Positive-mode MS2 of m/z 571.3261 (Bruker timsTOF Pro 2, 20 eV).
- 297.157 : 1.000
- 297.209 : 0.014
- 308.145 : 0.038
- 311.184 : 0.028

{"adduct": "[2M+Na]+", "neutral_mass": "274.1681", "formula": "C16H22N2O2", "fragments": "297.157 C16H22N2NaO2+", "rdbe": "7"}
